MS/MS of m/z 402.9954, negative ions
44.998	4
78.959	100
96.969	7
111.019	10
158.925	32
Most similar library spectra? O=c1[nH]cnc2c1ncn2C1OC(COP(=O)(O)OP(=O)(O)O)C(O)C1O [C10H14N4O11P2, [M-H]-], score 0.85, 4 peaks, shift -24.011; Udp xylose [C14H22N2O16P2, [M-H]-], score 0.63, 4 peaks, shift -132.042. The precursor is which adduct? [M-H]-. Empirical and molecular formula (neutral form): C9H14N2O12P2. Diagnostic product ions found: 96.969 = dihydrogen phosphate; 78.959 = metaphosphate. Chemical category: Pyrimidine ribonucleotides. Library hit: UDP. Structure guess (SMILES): O=c1ccn(C2OC(COP(=O)(O)OP(=O)(O)O)C(O)C2O)c(=O)[nH]1. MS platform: Orbitrap ID-X. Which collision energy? NCE 60.
